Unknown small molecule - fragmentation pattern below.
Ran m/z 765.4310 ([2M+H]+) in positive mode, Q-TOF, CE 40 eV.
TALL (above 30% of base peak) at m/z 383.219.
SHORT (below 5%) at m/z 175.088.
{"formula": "C20H26N6O2", "smiles": "Cn1c(C2C(C3CC3)CCN2C(=O)NCc2ccnc(C3CC3)c2)n[nH]c1=O"}
